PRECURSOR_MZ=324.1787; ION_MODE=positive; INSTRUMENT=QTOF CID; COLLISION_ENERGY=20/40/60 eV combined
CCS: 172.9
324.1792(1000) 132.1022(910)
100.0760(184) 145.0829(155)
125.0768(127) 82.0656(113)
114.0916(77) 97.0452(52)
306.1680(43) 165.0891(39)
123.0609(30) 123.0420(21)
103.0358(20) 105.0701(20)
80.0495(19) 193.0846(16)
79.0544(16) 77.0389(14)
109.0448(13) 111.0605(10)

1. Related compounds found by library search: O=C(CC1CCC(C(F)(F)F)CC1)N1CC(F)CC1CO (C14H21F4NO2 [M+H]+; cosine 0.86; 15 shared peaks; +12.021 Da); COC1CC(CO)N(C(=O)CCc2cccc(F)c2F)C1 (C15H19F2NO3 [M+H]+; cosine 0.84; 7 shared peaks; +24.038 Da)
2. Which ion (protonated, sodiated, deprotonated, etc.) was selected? [M+H]+
3. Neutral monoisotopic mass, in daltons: 323.1708
4. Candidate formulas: C15H24F3NO3 (+1.8 ppm), C18H23F2NO2 (+5.4 ppm), C10H25N7O3S (-7.8 ppm); 25 CHNOPSFCl formulas within 10 ppm
5. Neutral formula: C15H24F3NO3
6. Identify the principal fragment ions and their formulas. 306.1680 C15H23F3NO2+; 165.0891 C8H12F3+; 145.0829 C8H11F2+; 132.1022 C6H14NO2+; 114.0916 C6H12NO+; 100.0760 C5H10NO+; 97.0452 C6H6F+; 82.0656 C5H8N+
7. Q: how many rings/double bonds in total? 3
8. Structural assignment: COC1CC(CO)N(C(=O)CC2CCC(C(F)(F)F)CC2)C1
